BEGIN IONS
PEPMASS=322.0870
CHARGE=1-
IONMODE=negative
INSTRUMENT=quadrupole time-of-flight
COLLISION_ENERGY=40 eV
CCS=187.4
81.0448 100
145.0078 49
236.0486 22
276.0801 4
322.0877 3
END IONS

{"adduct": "[M-H]-", "formula": "C14H17N3O4S", "smiles": "Cn1ccc(S(=O)(=O)Nc2ccc(C(C)(C)C(=O)O)cc2)n1"}
